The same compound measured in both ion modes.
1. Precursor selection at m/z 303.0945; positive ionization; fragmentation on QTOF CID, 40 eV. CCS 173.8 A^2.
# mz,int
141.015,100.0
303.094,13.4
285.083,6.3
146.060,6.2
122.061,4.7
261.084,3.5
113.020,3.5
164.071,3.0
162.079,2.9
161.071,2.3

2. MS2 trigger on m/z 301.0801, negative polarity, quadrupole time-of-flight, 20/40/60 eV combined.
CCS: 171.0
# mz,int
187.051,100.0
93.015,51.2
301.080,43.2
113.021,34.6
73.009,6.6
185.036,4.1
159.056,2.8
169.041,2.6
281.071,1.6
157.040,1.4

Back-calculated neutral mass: 302.0872 from 303.0945 as [M+H]+; 302.0874 from 301.0801 as [M-H]-.
What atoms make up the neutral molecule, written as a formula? C16H12F2N2O2
What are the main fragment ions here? from the [M+H]+ precursor, 285.083 C16H11F2N2O+; 261.084 C14H11F2N2O+; 146.060 C9H8NO+; 141.015 C7H3F2O+; 113.020 C6H3F2+
Tentative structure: c1(C(=O)Nc2ccc3c(c2)CCC(=O)N3)ccc(F)cc1F
Name: 2,4-difluoro-N-(2-oxo-1,2,3,4-tetrahydroquinolin-6-yl)benzamide
